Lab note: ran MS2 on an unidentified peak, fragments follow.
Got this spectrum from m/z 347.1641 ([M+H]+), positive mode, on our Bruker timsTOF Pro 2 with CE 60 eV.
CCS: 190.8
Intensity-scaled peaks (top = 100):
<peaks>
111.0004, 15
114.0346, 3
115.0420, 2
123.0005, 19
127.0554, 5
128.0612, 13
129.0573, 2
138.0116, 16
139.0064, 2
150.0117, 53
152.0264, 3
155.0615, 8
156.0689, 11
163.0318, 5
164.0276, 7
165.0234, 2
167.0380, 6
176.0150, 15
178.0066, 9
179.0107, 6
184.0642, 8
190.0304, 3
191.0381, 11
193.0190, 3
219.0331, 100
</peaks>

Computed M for [M+H]+: 347.1641 - 1.0073 = 346.1568
Of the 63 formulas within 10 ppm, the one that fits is C18H23ClN4O (+2.3 ppm, RDBE 9).
Fragment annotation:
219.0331 C11H8ClN2O+, loss of C7H16N2
191.0381 C10H8ClN2+, loss of C8H16N2O
156.0689 C10H8N2+, loss of C8H16ClN2O
111.0004 C6H4Cl+, loss of C12H20N4O
Substructure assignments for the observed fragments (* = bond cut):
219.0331 *C(=O)c1cn(-c2ccc(Cl)cc2)nc1C
191.0381 *c1cn(-c2ccc(Cl)cc2)nc1C
156.0689 *c1ccc(-n2cc(*)c(C)n2)cc1
111.0004 *c1ccc(Cl)cc1
Compound: Cc1nn(-c2ccc(Cl)cc2)cc1C(=O)N1CCCC(C(C)N)C1; Formula: C18H23ClN4O
Chiral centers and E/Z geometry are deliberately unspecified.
